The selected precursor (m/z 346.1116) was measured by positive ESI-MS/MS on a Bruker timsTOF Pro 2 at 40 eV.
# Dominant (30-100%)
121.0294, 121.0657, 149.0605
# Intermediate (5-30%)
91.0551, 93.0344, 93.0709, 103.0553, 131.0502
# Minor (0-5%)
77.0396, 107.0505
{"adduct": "[M+H]+", "neutral_mass": "345.1035", "diagnostic_ions": "91.0551 = benzyl/tropylium, 77.0396 = phenyl", "formula": "C18H19NO4S", "smiles": "CCOc1ccccc1C(=O)N1CCS(=O)(=O)c2ccccc2C1"}
